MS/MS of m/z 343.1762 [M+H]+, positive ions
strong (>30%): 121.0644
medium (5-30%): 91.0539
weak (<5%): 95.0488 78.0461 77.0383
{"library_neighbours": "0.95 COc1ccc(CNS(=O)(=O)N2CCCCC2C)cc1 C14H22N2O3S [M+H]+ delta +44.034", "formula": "C18H22N4O3", "fragments": "121.0644 C8H9O+, 95.0488 C6H7O+, 91.0539 C7H7+", "smiles": "COc1ccc(Cn2ccc(NC(=O)C3(C)CCC(=O)NC3)n2)cc1", "instrument": "Orbitrap ID-X", "collision_energy": "NCE 60"}
